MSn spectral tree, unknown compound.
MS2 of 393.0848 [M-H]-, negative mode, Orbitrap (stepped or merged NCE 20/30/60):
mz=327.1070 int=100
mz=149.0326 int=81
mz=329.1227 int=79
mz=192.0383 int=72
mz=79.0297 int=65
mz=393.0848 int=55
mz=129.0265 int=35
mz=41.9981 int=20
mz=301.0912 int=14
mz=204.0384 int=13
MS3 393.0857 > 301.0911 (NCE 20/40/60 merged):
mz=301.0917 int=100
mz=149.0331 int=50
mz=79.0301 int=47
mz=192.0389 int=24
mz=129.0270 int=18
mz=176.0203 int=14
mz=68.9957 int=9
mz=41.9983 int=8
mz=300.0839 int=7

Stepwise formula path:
C14H16F3N4O4S- -(C2H4O2S)-> C12H12F3N4O2-
formula	C14H17F3N4O4S
smiles	CNC(=O)C1CCS(=O)(=O)C12CN(C(=O)c1n[nH]c(C(F)(F)F)c1C)C2
